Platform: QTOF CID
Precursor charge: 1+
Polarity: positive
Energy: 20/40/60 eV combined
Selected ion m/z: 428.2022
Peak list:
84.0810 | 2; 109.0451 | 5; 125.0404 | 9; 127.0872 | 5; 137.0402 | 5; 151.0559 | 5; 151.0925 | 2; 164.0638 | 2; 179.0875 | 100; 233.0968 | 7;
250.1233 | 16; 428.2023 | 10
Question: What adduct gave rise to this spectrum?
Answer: [M+H]+
Question: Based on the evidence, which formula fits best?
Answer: C20H30FN3O4S
Question: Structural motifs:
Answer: sulfonamide; urea; benzene ring; piperidine; aryl fluoride
Question: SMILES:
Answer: CCN(C1CCN(C(=O)NC2CC(C)(C)Oc3cc(F)ccc32)CC1)S(C)(=O)=O
